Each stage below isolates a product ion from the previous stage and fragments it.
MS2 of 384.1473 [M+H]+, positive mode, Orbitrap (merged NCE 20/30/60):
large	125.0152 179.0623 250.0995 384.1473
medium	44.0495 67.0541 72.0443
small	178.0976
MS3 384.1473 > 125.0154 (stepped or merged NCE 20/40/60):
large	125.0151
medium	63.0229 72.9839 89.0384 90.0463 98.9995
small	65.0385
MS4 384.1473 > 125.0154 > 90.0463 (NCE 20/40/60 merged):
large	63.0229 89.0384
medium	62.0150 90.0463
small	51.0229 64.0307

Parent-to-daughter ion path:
C21H23ClN3O2+ -(C14H17N3O2)-> C7H6Cl+ -(Cl)-> C7H6+
Neutral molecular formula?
C21H22ClN3O2
Translate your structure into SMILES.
O=C(NCCn1cc(-c2ccco2)cn1)C1(c2ccc(Cl)cc2)CCCC1
